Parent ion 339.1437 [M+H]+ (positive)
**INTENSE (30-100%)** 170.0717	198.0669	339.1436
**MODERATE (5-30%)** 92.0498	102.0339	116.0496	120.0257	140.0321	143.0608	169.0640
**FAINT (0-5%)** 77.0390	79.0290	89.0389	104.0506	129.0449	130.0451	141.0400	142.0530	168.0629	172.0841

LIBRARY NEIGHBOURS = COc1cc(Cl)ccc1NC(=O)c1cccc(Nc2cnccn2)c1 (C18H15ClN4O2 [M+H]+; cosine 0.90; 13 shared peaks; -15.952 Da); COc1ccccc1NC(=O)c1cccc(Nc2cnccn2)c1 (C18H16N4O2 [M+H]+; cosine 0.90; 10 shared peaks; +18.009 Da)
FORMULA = C16H17F3N4O
SMILES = CCN(CCC(F)(F)F)C(=O)c1cccc(Nc2cnccn2)c1
INSTRUMENT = Bruker timsTOF Pro 2
COLLISION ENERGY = stepped 20/40/60 eV
CCS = 176.0
